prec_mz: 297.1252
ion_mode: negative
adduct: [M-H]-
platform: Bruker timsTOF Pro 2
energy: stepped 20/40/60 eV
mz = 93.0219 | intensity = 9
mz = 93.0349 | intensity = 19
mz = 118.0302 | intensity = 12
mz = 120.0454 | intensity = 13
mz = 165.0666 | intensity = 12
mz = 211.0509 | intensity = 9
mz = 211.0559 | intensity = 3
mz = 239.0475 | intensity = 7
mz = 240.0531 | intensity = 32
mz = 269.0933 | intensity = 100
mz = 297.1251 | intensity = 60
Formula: C17H18N2O3
Smiles: C1CC(NC(=O)c2ccc(OCC)nc2)c2ccccc2O1
